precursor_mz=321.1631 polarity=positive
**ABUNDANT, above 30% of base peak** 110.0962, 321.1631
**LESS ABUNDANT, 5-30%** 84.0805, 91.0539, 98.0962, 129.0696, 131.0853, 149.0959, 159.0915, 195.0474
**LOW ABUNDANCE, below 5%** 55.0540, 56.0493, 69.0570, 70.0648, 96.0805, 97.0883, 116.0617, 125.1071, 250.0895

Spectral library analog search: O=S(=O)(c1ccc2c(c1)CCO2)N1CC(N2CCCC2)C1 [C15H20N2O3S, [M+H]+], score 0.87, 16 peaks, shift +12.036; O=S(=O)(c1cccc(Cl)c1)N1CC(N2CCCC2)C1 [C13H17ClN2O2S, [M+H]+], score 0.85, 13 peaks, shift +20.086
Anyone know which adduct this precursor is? [M+H]+
Identify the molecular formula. C17H24N2O2S
What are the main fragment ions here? 195.0474 C10H11O2S+, 131.0853 C10H11+, 129.0696 C10H9+, 116.0617 C9H8+, 110.0962 C7H12N+, 98.0962 C6H12N+, 91.0539 C7H7+, 84.0805 C5H10N+
Assign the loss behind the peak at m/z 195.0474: C7H14N2
Hallmark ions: 91.0539 = benzyl/tropylium
From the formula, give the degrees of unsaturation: 7
Best-matching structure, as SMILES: O=S(=O)(c1ccc2c(c1)CCCC2)N1CC(N2CCCC2)C1
Instrument: Orbitrap ID-X
Collision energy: stepped or merged NCE 20/45/60
